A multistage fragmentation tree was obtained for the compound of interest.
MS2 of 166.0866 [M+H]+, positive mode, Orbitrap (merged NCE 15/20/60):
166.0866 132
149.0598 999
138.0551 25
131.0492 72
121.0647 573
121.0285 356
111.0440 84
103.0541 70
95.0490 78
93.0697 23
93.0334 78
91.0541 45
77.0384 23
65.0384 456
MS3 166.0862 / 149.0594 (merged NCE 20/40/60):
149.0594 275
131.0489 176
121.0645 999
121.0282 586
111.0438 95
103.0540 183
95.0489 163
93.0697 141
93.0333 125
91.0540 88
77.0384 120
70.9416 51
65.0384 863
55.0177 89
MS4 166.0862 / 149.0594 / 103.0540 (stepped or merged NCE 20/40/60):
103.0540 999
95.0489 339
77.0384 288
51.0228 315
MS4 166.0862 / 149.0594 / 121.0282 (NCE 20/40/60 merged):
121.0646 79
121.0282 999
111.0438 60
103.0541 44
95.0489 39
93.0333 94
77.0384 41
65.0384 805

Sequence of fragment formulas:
C9H12NO2+, minus H3N gives C9H9O2+, minus CH2O2 gives C8H7+
C9H12NO2+, minus H3N gives C9H9O2+, minus C2H4 gives C7H5O2+
Elemental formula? C9H11NO2. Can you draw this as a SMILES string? c1(C(N)=O)ccccc1OCC. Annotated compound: 2-ETHOXYBENZAMIDE.
